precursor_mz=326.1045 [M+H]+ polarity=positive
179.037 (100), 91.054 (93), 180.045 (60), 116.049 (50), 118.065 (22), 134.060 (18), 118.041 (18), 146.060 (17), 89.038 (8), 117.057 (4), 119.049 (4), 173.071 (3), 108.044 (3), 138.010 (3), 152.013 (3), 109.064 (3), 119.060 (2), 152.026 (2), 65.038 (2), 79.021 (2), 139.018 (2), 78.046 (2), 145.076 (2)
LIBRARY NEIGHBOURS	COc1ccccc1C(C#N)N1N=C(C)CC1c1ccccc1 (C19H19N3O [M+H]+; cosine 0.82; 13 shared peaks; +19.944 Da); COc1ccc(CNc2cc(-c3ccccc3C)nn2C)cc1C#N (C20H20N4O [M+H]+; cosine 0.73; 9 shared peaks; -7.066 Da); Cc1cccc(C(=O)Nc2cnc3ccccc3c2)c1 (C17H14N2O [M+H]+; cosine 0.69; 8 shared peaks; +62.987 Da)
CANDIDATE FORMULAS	C10H19F4NO4S (+0.4 ppm), C13H21F2NO2S2 (-2.9 ppm), C18H16ClN3O (-3.0 ppm); 30 CHNOPSFCl formulas within 5 ppm
FORMULA	C18H16ClN3O
FRAGMENTS	179.037 C9H8ClN2+; 146.060 C9H8NO+; 134.060 C8H8NO+; 118.065 C8H8N+; 117.057 C8H7N+; 116.049 C8H6N+; 91.054 C7H7+; 89.038 C7H5+
SMILES	COc1ccccc1C(C#N)N1CCC(c2ccc(Cl)cc2)=N1
INSTRUMENT	Orbitrap ID-X
COLLISION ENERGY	NCE 60%
